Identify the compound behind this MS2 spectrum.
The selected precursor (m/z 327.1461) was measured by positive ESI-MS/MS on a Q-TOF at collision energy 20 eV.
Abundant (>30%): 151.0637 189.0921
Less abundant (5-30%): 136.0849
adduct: [M+H-NH3]+
formula: C17H21N5O3
smiles: CCOc1ccc(CC(CNC(=O)c2nccnc2N)C(N)=O)cc1
name: 3-[(3-aminopyrazin-2-yl)formamido]-2-[(4-ethoxyphenyl)methyl]propanamide
